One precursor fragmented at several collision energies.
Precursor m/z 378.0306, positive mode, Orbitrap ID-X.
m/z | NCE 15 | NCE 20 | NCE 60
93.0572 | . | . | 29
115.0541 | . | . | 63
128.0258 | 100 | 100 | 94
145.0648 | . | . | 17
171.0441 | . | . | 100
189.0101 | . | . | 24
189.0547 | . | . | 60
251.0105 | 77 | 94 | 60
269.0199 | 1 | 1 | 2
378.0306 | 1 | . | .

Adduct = [M+H]+
Fragments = 171.0441 C11H7O2+, 145.0648 C10H9O+, 115.0541 C9H7+, 93.0572 C6H7N+
Formula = C17H13ClNO5P
Smiles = O=C(Nc1ccc(Cl)cc1)c1cc2ccccc2cc1OP(=O)(O)O
Name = Naphthol AS-E phosphate
